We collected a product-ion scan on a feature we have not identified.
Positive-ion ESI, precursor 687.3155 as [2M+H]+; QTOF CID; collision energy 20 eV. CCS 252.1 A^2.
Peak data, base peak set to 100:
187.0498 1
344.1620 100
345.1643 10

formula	C18H21N3O4
smiles	Cc1nc(-c2cccc(C(=O)N3CCCC(CCC(=O)O)C3)c2)no1
